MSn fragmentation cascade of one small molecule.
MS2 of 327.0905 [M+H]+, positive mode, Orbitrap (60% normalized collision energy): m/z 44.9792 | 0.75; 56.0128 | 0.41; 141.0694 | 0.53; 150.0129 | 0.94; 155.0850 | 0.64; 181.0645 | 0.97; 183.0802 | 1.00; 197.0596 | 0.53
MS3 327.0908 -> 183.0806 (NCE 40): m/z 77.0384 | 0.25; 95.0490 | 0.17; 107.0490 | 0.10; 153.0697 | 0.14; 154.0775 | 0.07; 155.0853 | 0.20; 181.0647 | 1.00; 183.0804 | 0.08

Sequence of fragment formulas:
C16H15N4O2S+ -(C3H4N4OS)-> C13H11O+
Which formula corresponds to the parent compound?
C16H14N4O2S
Tentative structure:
O(c1ccccc1)c1ccc(C(=O)CSc2nnnn2C)cc1
